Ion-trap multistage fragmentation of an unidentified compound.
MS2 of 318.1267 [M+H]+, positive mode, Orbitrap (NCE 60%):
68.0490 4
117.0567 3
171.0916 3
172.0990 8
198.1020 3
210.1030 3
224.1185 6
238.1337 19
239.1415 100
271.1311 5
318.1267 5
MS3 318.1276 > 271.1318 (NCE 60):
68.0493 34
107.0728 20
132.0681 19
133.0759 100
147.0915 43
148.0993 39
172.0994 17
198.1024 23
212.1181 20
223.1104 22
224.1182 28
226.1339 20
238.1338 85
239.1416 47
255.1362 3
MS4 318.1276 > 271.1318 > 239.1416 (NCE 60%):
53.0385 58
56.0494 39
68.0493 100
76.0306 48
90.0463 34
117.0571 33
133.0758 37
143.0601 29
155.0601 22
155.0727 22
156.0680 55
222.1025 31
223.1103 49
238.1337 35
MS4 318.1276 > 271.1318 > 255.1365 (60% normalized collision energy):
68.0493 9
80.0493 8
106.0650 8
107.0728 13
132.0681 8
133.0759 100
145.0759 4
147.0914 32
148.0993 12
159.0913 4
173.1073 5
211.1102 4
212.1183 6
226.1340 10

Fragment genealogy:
C16H20N3O2S+ -(CH3S)-> C15H17N3O2+ -(O2)-> C15H17N3+
C16H20N3O2S+ -(CH3S)-> C15H17N3O2+ -(O)-> C15H17N3O+
Q: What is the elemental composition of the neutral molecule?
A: C16H19N3O2S
Q: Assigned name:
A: 2-cyclopropyl-6-ethyl-N-(4-methanesulfonylphenyl)pyrimidin-4-amine
Q: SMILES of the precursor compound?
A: c1cc(S(C)(=O)=O)ccc1Nc1cc(CC)nc(C2CC2)n1
